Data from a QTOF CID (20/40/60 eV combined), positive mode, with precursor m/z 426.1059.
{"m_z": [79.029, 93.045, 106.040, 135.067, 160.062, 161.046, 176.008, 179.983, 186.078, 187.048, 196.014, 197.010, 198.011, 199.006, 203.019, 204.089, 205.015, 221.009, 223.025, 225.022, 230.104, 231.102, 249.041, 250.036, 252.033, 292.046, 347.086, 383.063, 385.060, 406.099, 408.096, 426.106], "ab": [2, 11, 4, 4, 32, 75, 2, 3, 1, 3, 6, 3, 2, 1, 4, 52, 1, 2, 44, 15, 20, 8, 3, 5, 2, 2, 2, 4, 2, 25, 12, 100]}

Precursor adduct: [M+H]+
What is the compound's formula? C17H15ClF3N7O
Which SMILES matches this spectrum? Cc1ccnc2nc(C(=O)N3CCN(c4ncc(C(F)(F)F)cc4Cl)CC3)nn12
